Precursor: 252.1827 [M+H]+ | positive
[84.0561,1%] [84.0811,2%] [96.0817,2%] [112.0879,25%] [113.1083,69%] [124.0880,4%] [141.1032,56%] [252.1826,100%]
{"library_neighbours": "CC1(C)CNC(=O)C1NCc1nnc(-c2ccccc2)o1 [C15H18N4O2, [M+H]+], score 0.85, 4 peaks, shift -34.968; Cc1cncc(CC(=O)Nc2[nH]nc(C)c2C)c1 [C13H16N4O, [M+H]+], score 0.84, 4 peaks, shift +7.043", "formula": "C12H21N5O", "groups": "lactam, tertiary amine, piperazine", "smiles": "CCC1C(=O)NCCN1Cc1c(C)nnn1CC", "instrument": "Bruker timsTOF Pro 2", "collision_energy": "20 eV", "ccs": "157.4"}
